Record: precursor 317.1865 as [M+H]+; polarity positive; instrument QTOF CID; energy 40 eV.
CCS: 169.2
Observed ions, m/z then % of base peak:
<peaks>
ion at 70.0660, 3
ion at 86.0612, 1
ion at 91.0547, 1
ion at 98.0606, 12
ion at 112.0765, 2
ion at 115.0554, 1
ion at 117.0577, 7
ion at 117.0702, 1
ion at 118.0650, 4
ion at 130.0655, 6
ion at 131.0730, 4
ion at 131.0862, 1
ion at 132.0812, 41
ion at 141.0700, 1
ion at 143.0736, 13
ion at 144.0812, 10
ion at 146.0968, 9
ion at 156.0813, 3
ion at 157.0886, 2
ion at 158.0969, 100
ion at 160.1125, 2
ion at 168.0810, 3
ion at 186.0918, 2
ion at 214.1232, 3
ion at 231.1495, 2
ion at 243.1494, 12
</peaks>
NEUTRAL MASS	316.1787
PRECURSOR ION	C18H25N2O3+
FRAGMENTS	243.1494 C15H19N2O+, 158.0969 C11H12N+, 143.0736 C10H9N+, 132.0812 C9H10N+, 98.0606 C5H8NO+
NEUTRAL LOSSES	C3H6O2 (C3H6O2 (methyl acetate or propionic acid)) to 243.1494
FORMULA	C18H24N2O3
RDBE	8
GROUPS	amide; lactam; benzene ring
SMILES	CCOCC(=O)N1CC(CCN2CCCC2=O)c2ccccc21
